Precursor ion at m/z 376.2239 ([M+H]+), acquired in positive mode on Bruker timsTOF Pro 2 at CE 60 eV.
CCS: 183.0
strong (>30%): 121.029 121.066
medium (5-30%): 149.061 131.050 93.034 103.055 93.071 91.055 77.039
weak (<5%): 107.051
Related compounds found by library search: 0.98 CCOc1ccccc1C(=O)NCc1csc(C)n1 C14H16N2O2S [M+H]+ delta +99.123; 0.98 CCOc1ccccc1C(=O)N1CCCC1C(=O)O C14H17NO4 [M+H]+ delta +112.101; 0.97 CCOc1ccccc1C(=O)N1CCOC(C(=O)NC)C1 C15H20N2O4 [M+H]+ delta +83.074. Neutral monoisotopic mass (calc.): 375.2158. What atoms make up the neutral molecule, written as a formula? C20H29N3O4. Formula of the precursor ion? C20H30N3O4+. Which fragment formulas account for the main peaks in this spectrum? 149.061 C9H9O2+; 121.066 C8H9O+; 121.029 C7H5O2+. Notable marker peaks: 77.039 = phenyl. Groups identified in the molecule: amide, tertiary amine, benzene ring, morpholine, pyrrolidine. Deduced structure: CCOc1ccccc1C(=O)N1CCCC1C(=O)NCC1CN(C)CCO1.
